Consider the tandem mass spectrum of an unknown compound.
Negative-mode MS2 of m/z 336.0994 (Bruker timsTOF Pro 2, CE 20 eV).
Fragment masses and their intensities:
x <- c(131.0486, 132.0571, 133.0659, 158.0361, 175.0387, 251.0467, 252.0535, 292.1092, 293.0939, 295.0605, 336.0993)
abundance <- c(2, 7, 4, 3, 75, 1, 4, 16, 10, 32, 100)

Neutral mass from [M-H]-: 336.0994 + 1.0073 = 337.1067 Da.
Considering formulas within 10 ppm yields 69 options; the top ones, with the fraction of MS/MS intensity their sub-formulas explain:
C11H15N9O2S -0.8 ppm, 98%
C18H15N3O4 +1.2 ppm, 100%
C10H19N5O6S +3.2 ppm, 98%
C13H16ClN7O2 +3.8 ppm, 98%
C12H16N7O3P +4.3 ppm, 98%
Equal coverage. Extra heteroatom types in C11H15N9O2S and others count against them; C18H15N3O4 stands (+1.2 ppm, RDBE 13).
Fragment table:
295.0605 C15H9N3O4-, loss of C3H5
292.1092 C17H14N3O2-, loss of CO2
133.0659 C9H9O-, loss of C9H5N3O3
132.0571 C7H6N3-, loss of C11H8O4
Annotated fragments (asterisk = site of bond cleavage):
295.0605 *Oc1ccc(C(=O)Nc2ccc(-c3noc(=O)[nH]3)cc2)cc1
133.0659 *c1ccc(OCC=C)cc1
In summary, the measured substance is C=CCOc1ccc(C(=O)Nc2ccc(-c3noc(=O)[nH]3)cc2)cc1, of composition C18H15N3O4.
